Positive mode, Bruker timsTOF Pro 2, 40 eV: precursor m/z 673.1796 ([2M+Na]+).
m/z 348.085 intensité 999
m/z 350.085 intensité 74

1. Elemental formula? C16H17F2NO2S
